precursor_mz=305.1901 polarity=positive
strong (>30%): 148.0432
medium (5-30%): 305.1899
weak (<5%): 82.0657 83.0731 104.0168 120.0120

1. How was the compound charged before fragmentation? [M+H]+
2. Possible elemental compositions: C14H25F5O (+0.9 ppm), C14H28N2O3S (+2.5 ppm), C16H26F2O3 (-7.2 ppm), C16H29ClO3 (+7.6 ppm); 14 CHNOPSFCl formulas within 10 ppm
3. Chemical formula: C14H28N2O3S
4. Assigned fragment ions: 148.0432 C5H10NO2S+
5. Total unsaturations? 2
6. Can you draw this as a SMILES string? CC(C)CN(CC(C)C)C(=O)CN1CCS(=O)(=O)CC1
7. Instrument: Bruker timsTOF Pro 2
8. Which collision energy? stepped 20/40/60 eV
9. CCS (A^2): 177.4
